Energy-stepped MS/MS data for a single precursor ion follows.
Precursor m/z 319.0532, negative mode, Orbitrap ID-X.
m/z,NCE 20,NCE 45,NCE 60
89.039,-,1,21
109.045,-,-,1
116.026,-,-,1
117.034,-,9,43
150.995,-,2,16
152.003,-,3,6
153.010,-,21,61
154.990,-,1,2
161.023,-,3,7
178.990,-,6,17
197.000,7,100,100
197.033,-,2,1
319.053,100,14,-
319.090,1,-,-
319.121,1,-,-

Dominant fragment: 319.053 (C17H13ClFO3-) at low energy, 197.000 (C9H6ClO3-) at high energy.
1. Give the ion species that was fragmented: [M-H]-
2. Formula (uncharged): C17H14ClFO3
3. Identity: (E)-4-FLUOROPHENETHYL 3-(4-CHLORO-3-HYDROXYPHENYL)ACRYLATE
4. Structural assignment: O=C(C=Cc1ccc(Cl)c(O)c1)OCCc1ccc(F)cc1
